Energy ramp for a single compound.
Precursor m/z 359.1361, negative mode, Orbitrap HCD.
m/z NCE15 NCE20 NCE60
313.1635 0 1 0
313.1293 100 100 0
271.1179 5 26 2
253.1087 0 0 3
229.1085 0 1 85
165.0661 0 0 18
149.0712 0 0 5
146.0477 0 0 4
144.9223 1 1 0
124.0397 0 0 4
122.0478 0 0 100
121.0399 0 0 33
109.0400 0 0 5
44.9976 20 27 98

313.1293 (C16H17N4O3-) rules the low-energy spectrum, and 122.0478 (C6H6N2O-) rules the high-energy one.
{"adduct": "[M+HCOO]-", "formula": "C16H18N4O3", "name": "N-{4-[4-(acetylamino)-3-aminophenoxy]-2-aminophenyl}acetamide", "smiles": "CC(=O)Nc1ccc(Oc2ccc(NC(C)=O)c(N)c2)cc1N"}
